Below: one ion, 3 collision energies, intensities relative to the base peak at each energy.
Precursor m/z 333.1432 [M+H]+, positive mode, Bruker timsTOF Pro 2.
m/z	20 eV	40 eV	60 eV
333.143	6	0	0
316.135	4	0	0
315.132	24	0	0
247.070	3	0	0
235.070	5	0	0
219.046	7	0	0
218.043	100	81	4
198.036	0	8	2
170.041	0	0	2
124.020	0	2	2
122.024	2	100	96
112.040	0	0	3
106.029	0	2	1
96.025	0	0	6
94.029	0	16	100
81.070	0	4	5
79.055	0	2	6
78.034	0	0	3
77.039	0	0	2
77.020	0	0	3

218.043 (C9H7F3NO2+) is most intense at low collision energy but is overtaken by 94.029 (C5H4NO+) at high collision energy.
Question: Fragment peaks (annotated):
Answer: 315.132 C15H18F3N2O2+; 218.043 C9H7F3NO2+; 122.024 C6H4NO2+; 94.029 C5H4NO+
Question: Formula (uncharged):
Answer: C15H19F3N2O3
Question: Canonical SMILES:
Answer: CC(Oc1ncccc1C(=O)NCC1(CO)CCC1)C(F)(F)F
